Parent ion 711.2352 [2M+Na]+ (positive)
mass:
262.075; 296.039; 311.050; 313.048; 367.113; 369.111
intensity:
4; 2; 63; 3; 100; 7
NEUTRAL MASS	344.1228
FORMULA	C15H24N2O3S2
SMILES	CC(C)(C)S(=O)Cc1cccc(NS(=O)(=O)N2CCCC2)c1
INSTRUMENT	Bruker timsTOF Pro 2
COLLISION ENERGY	40 eV
CCS	251.3
